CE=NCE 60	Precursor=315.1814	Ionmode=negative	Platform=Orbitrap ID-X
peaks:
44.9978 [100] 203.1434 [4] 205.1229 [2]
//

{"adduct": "[M+HCOO]-", "formula": "C15H26O4", "class": "Alcohols and polyols", "name": "12-Hydroxy-6-epi-albrassitriol", "smiles": "CC1(C)CCCC2(C)C1C(O)C=C(CO)C2(O)CO", "reported_from": "Aspergillus ustus"}
